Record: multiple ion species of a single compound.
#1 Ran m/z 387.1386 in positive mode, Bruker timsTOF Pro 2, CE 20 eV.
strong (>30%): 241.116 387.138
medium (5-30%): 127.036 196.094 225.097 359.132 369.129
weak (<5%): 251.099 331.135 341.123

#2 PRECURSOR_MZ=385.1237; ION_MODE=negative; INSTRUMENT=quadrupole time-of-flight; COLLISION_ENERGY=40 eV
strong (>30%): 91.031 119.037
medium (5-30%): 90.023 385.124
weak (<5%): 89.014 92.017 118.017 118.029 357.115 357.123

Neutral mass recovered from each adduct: 386.1313 from 387.1386 as [M+H]+; 386.1310 from 385.1237 as [M-H]-.
FORMULA	C18H16F2N6O2
FRAGMENTS	from the [M+H]+ precursor, 369.129 C18H15F2N6O+; 251.099 C13H13F2N2O+; 241.116 C12H15F2N2O+; 196.094 C11H12F2N+; 127.036 C7H5F2+
SMILES	O=C(NC1CCCN(Cc2ccc(F)cc2F)C1=O)c1ccc2[nH]nnc2n1
